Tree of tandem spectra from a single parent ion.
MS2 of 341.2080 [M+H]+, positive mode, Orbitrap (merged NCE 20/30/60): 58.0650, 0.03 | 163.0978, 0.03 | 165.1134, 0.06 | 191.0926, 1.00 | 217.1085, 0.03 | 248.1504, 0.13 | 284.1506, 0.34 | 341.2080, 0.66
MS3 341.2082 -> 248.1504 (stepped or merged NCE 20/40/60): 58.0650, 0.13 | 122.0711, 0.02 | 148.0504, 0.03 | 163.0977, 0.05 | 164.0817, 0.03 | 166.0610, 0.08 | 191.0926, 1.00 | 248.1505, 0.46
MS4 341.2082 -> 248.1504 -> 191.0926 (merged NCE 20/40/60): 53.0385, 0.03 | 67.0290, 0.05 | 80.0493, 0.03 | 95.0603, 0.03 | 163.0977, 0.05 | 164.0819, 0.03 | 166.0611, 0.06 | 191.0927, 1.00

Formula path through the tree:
C18H25N6O+ -(C6H7N)-> C12H18N5O+ -(C3H7N)-> C9H11N4O+
Deduce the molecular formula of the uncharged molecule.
C18H24N6O
Tentative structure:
Cc1nc(N2CCN(C)CC2)nc(C)c1NC(=O)Nc1ccccc1
